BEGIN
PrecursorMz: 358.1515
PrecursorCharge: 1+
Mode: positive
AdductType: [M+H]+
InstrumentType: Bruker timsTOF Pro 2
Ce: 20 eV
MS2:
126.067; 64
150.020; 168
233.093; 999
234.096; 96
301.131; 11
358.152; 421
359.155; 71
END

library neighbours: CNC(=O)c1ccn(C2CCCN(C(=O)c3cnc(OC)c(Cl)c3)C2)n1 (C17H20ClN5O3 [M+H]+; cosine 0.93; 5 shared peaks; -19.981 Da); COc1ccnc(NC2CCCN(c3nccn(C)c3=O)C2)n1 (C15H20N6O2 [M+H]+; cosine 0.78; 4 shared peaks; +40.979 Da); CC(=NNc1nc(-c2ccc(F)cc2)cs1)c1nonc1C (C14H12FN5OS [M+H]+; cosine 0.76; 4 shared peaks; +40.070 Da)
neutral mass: 357.1437
formula: C17H19N5O4
groups: amide; nitro; benzene ring; piperidine; pyrazole
smiles: CNC(=O)c1ccn(C2CCCN(C(=O)c3ccc([N+](=O)[O-])cc3)C2)n1
